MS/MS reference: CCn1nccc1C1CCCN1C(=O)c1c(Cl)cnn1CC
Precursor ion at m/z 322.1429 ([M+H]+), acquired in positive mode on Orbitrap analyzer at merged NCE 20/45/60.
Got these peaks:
97.0757  10 (C5H9N2+); 121.0758  13 (C7H9N2+)
128.9848  32 (C4H2ClN2O+); 146.9955  12
149.1073  14 (C9H13N2+); 157.0162  97 (C6H6ClN2O+)
226.0743  23 (C10H13ClN3O+); 322.1427  100 (C15H21ClN5O+)
